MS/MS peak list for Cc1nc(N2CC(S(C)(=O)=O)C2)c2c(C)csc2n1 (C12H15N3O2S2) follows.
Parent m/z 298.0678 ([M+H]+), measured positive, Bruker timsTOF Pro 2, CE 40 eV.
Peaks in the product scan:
peak 218.075 46
peak 206.076 8
peak 204.059 100
peak 203.062 17
peak 192.061 27
peak 191.060 12
peak 190.044 17
peak 165.047 7
peak 164.040 9
peak 163.033 10
peak 151.038 8
peak 150.037 8
